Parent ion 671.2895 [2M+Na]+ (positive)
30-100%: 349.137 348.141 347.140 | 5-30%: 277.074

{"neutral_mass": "324.1508", "formula": "C16H24N2O3S", "fragments": "347.140 C16H24N2NaO3S+", "instrument": "Bruker timsTOF Pro 2", "collision_energy": "60 eV", "ccs": "251.9"}
